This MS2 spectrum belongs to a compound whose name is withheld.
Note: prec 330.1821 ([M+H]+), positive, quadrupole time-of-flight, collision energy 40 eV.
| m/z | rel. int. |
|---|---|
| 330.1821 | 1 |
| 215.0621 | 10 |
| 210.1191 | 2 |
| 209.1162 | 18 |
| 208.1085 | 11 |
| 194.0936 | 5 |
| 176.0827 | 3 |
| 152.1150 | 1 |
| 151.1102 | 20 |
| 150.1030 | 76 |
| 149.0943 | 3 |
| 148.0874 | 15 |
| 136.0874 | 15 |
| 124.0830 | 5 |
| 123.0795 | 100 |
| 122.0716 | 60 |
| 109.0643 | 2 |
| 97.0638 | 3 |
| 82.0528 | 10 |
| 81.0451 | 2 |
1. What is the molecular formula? C18H23N3O3
2. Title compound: methyl 3-[(2,5-dimethylphenoxy)methyl]-5H,6H,7H,8H,9H-[1,2,4]triazolo[4,3-a]azepine-7-carboxylate
3. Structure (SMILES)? COC(=O)C1CCc2nnc(COc3cc(C)ccc3C)n2CC1
